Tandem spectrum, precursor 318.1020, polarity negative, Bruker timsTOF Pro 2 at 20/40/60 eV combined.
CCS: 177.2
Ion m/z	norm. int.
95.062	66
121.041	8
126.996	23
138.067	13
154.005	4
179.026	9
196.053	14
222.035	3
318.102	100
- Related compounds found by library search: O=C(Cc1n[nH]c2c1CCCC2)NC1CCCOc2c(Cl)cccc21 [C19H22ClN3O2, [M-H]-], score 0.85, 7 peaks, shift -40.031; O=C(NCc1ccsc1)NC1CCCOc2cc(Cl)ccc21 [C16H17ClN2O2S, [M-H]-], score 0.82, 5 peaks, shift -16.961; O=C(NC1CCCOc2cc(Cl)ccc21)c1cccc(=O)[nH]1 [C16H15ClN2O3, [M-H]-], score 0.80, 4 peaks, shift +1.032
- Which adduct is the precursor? [M-H]-
- Which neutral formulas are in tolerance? C16H18ClN3O2 (+1.6 ppm), C9H17N7O4S (+9.4 ppm), C11H16ClF2N7 (-9.7 ppm); 54 CHNOPSFCl formulas within 10 ppm
- MolecularFormula: C16H18ClN3O2
- Main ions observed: 222.035 C11H9ClNO2-, 196.053 C10H11ClNO-, 154.005 C7H5ClNO-, 138.067 C6H8N3O-, 126.996 C6H4ClO-, 121.041 C6H5N2O-, 95.062 C5H7N2-
- Predicted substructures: amide, benzene ring, pyrazole, aryl chloride
- Identify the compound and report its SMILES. Cc1cc(CC(=O)NC2CCCOc3cc(Cl)ccc32)n[nH]1
- What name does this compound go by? N-(8-chloro-2,3,4,5-tetrahydro-1-benzoxepin-5-yl)-2-(5-methyl-1H-pyrazol-3-yl)acetamide
